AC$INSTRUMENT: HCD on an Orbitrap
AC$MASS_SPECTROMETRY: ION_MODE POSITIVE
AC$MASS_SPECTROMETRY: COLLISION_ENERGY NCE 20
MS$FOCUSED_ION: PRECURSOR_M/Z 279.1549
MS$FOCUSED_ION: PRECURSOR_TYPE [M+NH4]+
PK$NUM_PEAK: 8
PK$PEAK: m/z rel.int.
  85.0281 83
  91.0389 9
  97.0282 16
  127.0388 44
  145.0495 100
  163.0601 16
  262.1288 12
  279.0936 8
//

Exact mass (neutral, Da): 261.1212. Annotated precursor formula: C11H23N2O6+. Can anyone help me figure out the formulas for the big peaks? 145.0495 C6H9O4+; 127.0388 C6H7O3+; 85.0281 C4H5O2+. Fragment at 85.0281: C4H5O2+. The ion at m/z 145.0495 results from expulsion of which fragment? C5H14N2O2. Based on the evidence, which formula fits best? C11H19NO6. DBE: 3. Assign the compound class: Organic oxygen compounds > Organooxygen compounds > Carbohydrates and carbohydrate conjugates. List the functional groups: alcohol; nitrile; glycoside. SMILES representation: CC(C#N)C(C)OC1OC(CO)C(O)C(O)C1O.
